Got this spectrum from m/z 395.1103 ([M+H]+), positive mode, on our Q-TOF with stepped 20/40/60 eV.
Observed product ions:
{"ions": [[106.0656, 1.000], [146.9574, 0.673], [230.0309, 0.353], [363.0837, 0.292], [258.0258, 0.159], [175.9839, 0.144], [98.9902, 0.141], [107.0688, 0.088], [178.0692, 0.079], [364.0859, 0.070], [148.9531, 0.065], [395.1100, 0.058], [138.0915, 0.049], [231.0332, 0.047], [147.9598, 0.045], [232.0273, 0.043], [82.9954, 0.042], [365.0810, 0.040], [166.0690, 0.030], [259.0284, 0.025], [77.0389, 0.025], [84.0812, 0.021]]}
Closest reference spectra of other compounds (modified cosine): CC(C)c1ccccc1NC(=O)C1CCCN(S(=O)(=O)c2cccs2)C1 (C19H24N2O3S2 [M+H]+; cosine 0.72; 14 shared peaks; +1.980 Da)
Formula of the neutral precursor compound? C18H22N2O4S2
Write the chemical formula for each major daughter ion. 363.0837 C17H19N2O3S2+, 258.0258 C10H12NO3S2+, 230.0309 C9H12NO2S2+, 146.9574 C4H3O2S2+, 106.0656 C7H8N+
SMILES: COCc1ccc(NC(=O)C2CCCN(S(=O)(=O)c3cccs3)C2)cc1
Q: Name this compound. N-[4-(methoxymethyl)phenyl]-1-(thiophene-2-sulfonyl)piperidine-3-carboxamide
